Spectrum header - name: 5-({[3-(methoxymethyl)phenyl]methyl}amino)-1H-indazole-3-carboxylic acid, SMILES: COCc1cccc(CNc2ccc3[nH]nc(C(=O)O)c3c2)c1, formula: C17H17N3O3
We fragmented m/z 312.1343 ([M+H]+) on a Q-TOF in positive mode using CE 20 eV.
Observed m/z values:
105.0701 (78, C8H9+), 121.0643 (2, C8H9O+), 135.0809 (100, C9H11O+), 160.0509 (5, C8H6N3O+), 262.0980 (4, C16H12N3O+), 280.1085 (29, C16H14N3O2+), 312.1351 (6, C17H18N3O3+)
